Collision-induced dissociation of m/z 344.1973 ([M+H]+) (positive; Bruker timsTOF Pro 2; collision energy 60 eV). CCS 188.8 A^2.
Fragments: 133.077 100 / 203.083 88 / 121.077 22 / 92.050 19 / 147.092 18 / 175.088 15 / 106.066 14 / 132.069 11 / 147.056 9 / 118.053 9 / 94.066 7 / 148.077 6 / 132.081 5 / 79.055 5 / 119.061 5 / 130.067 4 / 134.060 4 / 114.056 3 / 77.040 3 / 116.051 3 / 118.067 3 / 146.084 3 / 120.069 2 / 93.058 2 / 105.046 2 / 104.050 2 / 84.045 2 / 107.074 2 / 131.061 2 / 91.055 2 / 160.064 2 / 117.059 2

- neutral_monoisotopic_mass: 343.1896
- PRECURSOR_FORMULA: C19H26N3O3+
- Product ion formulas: 203.083 C11H11N2O2+; 175.088 C10H11N2O+; 147.092 C9H11N2+; 133.077 C8H9N2+; 132.069 C8H8N2+; 121.077 C7H9N2+; 106.066 C7H8N+; 92.050 C6H6N+
- m/z 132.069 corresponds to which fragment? C8H8N2+
- m/z 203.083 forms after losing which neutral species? C8H15NO
- Suggest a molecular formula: C19H25N3O3
- Hydrogen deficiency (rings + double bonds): 9
- What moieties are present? amide; lactam; aniline nitrogen; benzene ring; piperidine
- Identify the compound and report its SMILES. C1(=O)CCN(C)c2ccc(C(=O)N3CCC4OCCCC4C3)cc2N1
- Proposed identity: 5-methyl-8-{octahydro-2H-pyrano[3,2-c]pyridine-6-carbonyl}-2,3,4,5-tetrahydro-1H-1,5-benzodiazepin-2-one
